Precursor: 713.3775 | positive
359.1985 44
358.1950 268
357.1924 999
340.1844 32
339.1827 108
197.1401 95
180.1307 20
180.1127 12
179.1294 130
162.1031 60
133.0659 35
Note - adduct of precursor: [2M+H]+
Based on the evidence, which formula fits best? C19H24N4O3
Major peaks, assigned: 357.1924 C19H25N4O3+, 339.1827 C19H23N4O2+, 179.1294 C9H15N4+
Which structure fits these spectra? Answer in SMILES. Cn1cnnc1C1CC(O)C(CNC(=O)Cc2ccc3c(c2)CCO3)C1
Instrument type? Bruker timsTOF Pro 2
Which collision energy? stepped 20/40/60 eV
Collision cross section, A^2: 249.4
